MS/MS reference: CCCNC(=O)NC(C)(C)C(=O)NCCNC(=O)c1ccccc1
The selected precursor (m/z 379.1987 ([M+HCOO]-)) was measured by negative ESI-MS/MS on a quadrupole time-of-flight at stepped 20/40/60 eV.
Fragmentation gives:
[101.0706,3] (C4H9N2O-)|[120.0448,6] (C7H6NO-)|[127.0517,4] (C5H7N2O2-)|[248.1411,100] (C13H18N3O2-)|[274.1218,4] (C14H16N3O3-)|[333.1957,10] (C17H25N4O3-)
